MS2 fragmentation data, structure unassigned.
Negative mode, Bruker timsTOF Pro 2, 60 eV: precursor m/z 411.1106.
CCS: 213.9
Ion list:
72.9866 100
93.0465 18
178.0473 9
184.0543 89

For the [M-H]- case the neutral comes to 411.1106 + 1.0073 = 412.1179 Da.
Accurate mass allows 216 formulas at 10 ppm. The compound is C18H19F3N4O2S (-0.5 ppm, 10 rings plus double bonds).
Subformula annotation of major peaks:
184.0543 C7H10N3OS-, loss of C11H8F3NO
178.0473 C10H6F2N-, loss of C8H12FN3O2S
Note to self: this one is O=C(Nc1nnc(C2CCOCC2)s1)NC1(c2ccc(C(F)(F)F)cc2)CC1, C18H19F3N4O2S.
